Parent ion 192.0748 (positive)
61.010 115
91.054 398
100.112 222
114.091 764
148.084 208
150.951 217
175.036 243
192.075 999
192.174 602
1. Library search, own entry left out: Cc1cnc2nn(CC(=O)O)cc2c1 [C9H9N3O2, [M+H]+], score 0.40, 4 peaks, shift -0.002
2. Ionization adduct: [M+Na]+
3. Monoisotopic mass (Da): 169.0851
4. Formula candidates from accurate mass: C7H11N3O2 (+2.7 ppm), C4H12FN3O3 (-4.1 ppm)
5. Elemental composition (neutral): C7H11N3O2
6. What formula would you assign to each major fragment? 175.036 C6H6N3NaO2+
7. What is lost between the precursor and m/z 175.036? CH5
8. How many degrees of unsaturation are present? 4
9. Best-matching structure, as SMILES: Cc1c(C(=O)O)nnn1C(C)C
10. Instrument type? Orbitrap ID-X
11. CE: NCE 20
